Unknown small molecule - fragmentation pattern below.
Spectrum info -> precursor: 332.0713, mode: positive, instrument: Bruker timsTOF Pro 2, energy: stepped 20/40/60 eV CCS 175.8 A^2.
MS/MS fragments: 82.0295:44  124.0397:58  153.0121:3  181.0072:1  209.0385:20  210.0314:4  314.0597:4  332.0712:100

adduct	[M+H]+
formula	C15H13N3O4S
smiles	c1c2c(cc3sc(NC(=O)c4c(C)noc4C)nc13)OCCO2
